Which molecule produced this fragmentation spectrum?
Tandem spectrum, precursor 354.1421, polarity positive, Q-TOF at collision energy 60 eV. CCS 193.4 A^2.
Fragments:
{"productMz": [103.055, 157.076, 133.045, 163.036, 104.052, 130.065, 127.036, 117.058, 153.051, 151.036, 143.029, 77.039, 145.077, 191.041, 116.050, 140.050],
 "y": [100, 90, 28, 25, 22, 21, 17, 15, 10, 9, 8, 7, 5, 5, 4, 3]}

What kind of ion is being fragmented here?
[M+H]+
MolecularFormula:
C20H17F2N3O
Which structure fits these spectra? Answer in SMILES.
O=C(NCc1ncc(-c2ccccc2)[nH]1)C1CC1c1ccc(F)c(F)c1
